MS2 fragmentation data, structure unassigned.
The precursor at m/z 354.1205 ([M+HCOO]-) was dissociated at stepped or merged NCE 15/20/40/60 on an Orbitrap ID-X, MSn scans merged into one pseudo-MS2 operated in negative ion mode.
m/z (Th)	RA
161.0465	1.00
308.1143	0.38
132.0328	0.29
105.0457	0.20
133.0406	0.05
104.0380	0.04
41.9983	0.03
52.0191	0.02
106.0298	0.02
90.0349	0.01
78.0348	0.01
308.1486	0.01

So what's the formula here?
C16H15N5O2
Structure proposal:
c1c(NC(=O)NCCc2ccccc2)ccc2[nH]nnc(=O)c12
